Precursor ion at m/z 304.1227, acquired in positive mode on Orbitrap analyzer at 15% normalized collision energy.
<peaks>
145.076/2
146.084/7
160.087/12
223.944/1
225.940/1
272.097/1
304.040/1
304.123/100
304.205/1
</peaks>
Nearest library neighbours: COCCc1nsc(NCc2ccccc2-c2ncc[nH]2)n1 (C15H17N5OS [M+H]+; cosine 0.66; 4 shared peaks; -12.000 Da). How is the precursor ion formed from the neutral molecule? [M+H]+. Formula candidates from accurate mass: C14H17N5OS (+0.1 ppm), C14H23ClNO2P (-0.2 ppm), C12H19FN3O3P (+2.0 ppm), C11H15F2N5O3 (+3.7 ppm); 18 CHNOPSFCl formulas within 5 ppm. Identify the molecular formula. C14H17N5OS. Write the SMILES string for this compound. COCCc1nnc2sc(-c3ccc(N(C)C)cc3)nn12. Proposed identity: 4-[3-(2-methoxyethyl)-[1,2,4]triazolo[3,4-b][1,3,4]thiadiazol-6-yl]-N,N-dimethylaniline.
